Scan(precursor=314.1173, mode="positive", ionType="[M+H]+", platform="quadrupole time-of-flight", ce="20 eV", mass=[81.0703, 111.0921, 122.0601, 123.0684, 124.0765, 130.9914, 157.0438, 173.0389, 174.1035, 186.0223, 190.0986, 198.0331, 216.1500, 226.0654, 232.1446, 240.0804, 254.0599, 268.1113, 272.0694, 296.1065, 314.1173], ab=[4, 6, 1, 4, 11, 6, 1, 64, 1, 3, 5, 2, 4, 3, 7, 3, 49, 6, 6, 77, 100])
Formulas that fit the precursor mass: C13H19N3O4S (+1.3 ppm), C12H21ClFNO5 (+2.5 ppm), C15H17F2NO4 (-8.1 ppm); 47 CHNOPSFCl formulas within 10 ppm. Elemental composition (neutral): C13H19N3O4S. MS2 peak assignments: 296.1065 C13H18N3O3S+; 272.0694 C10H14N3O4S+; 268.1113 C12H18N3O2S+; 254.0599 C10H12N3O3S+; 173.0389 C6H9N2O2S+; 130.9914 C3H3N2O2S+; 124.0765 C7H10NO+; 111.0921 C6H11N2+. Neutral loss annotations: H2O (water) to 296.1065, C3H6 (propene) to 272.0694, CH2O2 (formic acid (or H2O + CO)) to 268.1113. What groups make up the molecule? carboxylic acid, sulfonamide, pyrrolidine, pyrazole. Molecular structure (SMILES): CC(C)n1cc(S(=O)(=O)N2C3CCC2C(C(=O)O)C3)cn1.
